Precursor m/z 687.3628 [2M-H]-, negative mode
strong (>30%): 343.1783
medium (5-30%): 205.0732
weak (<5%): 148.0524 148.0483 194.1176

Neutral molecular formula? C18H24N4O3
Key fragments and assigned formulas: 343.1783 C18H23N4O3-, 205.0732 C9H9N4O2-
Molecular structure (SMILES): O=C(CCC1CCCCC1)NCC(=O)Nc1ccc2[nH]c(=O)[nH]c2c1
Instrument: Bruker timsTOF Pro 2
CE: stepped 20/40/60 eV
CCS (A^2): 250.8
